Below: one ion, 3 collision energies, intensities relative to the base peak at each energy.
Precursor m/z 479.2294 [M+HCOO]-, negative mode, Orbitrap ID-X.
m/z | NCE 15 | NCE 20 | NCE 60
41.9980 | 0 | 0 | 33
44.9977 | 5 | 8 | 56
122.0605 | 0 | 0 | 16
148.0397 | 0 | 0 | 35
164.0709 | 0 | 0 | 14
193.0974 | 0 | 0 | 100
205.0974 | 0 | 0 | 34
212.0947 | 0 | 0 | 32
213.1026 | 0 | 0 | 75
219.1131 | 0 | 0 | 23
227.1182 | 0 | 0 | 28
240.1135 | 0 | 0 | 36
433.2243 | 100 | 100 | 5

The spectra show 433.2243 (C25H29N4O3-) as the strongest signal at low energy, with 193.0974 (C10H13N2O2-) taking its place at high energy.
{"formula": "C25H30N4O3", "class": "Organic acids and derivatives / Carboxylic acids and derivatives", "smiles": "COc1cccc(CNC(=O)CN2CCC3(CC2)N=C(c2ccc(C)c(C)c2)C(=O)N3)c1"}
